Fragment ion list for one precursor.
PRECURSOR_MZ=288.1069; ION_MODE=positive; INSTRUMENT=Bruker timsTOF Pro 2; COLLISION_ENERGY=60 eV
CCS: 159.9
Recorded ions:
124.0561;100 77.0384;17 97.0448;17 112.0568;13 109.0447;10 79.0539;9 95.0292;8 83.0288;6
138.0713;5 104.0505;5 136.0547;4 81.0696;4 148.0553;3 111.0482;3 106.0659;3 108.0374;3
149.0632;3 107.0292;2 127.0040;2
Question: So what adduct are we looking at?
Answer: [M+H]+
Question: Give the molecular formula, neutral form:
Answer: C13H18FNO3S
Question: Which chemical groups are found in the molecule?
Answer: aniline nitrogen; sulfonamide; benzene ring; aryl fluoride
Question: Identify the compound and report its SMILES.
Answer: Cc1cc(F)ccc1NS(=O)(=O)CC1CCCCO1
Question: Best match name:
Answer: N-(4-fluoro-2-methylphenyl)-1-(oxan-2-yl)methanesulfonamide
